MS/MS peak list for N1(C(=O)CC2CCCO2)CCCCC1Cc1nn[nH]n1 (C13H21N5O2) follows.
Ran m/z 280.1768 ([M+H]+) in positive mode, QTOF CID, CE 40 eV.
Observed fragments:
71.050 84
79.055 21
84.082 999
96.081 28
98.097 152
112.112 25
123.092 47
140.108 148
140.119 591
141.118 49
165.102 31
166.099 43
168.125 202
210.149 28
